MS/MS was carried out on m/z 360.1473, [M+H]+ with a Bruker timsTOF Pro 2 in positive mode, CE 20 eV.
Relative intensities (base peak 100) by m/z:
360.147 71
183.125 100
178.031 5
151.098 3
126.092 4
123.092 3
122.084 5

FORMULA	C17H18FN5O3
SMILES	COC1CN(C(=O)Cc2noc3ccc(F)cc23)CC1c1cn(C)nn1
